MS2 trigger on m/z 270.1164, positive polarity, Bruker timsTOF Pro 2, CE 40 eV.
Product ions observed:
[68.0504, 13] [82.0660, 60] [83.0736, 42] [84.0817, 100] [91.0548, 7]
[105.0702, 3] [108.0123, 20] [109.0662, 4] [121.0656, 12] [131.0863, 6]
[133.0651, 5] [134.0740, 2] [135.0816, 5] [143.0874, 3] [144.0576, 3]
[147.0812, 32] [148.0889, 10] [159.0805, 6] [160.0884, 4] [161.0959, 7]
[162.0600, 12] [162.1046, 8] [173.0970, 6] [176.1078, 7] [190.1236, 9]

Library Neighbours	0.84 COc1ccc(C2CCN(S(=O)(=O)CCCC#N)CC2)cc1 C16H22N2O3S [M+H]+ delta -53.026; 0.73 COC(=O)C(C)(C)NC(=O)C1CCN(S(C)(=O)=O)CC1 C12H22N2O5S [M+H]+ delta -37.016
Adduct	[M+H]+
Formula	C13H19NO3S
Precursor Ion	C13H20NO3S+
Smiles	COc1ccc(C2CCN(S(C)(=O)=O)CC2)cc1
